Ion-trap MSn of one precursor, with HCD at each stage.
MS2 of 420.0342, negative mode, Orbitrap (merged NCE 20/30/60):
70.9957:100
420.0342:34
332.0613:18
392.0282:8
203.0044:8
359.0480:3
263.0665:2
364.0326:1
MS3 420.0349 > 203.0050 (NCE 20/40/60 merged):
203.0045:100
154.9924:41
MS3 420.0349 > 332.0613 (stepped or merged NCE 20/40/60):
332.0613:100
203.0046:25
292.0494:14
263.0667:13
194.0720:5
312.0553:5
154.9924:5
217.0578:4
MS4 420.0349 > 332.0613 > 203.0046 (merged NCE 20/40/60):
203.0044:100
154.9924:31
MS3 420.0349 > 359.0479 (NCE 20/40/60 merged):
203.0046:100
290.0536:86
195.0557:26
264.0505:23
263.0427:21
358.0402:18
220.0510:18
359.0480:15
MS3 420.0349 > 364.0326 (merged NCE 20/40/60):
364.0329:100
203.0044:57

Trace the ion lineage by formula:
C15H8F6N5OS- -(C10H7N3OS)-> C5HF6N2-
C15H8F6N5OS- -(CN2O)-> C14H8F6N3S-
- Selected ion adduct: [M-H]-
- Assigned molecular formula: C15H9F6N5OS
- Classification: Benzenoids > Benzene and substituted derivatives > Anilides
- Molecular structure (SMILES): Cc1nnsc1C(=O)Nc1ccc(-n2nc(C(F)(F)F)cc2C(F)(F)F)cc1
